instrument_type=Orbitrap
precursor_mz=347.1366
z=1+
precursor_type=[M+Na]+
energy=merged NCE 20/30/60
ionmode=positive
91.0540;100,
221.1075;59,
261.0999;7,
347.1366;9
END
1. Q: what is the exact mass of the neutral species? 324.1474
2. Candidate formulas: C19H20N2O3 (0.0 ppm), C11H22ClFN6O2 (-0.9 ppm), C12H26ClN4O2P (-2.5 ppm), C14H23F3N2OS (-2.9 ppm); 20 CHNOPSFCl formulas within 5 ppm
3. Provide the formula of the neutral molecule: C19H20N2O3
4. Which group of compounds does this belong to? Benzopyrazoles / Indazoles
5. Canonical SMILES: CC(C)(OCc1nn(Cc2ccccc2)c2ccccc12)C(=O)O
6. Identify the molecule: Bindarit
